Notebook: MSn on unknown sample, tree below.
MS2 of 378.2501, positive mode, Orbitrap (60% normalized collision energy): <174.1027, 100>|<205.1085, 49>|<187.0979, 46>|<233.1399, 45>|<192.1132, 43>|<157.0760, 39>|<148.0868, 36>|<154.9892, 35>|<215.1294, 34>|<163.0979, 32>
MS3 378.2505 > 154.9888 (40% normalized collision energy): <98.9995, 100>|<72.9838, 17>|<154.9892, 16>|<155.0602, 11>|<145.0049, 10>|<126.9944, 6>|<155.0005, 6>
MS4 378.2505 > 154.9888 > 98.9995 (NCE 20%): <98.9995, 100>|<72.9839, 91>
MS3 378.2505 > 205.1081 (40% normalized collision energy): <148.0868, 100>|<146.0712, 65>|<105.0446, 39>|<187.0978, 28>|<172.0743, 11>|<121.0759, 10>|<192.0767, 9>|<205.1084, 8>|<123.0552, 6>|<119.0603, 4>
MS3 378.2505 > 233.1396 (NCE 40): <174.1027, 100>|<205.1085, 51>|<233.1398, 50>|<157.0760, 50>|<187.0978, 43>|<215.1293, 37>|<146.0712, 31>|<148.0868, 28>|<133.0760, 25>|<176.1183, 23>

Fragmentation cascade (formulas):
C19H32N5O3+ -(C9H19NO2)-> C10H13N4O+
C19H32N5O3+ -(C7H15NO2)-> C12H17N4O+
Adduct: [M+H]+
Formula: C19H31N5O3
Smiles: CNC(=O)c1nc(C)c(C)c(N2CCC(NCC3(OC)CCOCC3)C2)n1
